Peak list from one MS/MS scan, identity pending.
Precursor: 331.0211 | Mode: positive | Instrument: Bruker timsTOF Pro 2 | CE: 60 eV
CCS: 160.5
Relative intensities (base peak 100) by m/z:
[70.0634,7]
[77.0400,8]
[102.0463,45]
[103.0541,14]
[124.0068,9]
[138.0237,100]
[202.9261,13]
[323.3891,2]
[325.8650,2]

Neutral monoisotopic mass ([M+H]+): 331.0211 - 1.0073 = 330.0138 Da
Allowing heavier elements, C13H16BrClN2O fits at +1.1 ppm (RDBE 6).
MS2 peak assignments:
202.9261 C7H5BrCl+, loss of C6H12N2O
138.0237 C8H7Cl+, loss of C5H10BrN2O
124.0068 C7H5Cl+, loss of C6H12BrN2O
103.0541 C8H7+, loss of C5H10BrClN2O
102.0463 C8H6+, loss of C5H11BrClN2O
Substructure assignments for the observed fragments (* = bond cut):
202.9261 *Cc1cc(Cl)ccc1Br
138.0237 *CCc1cc(Cl)ccc1*
124.0068 *Cc1cc(Cl)ccc1*
Record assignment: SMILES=Brc1ccc(Cl)cc1CCC(=O)N1CCC(N)C1; formula=C13H16BrClN2O
Why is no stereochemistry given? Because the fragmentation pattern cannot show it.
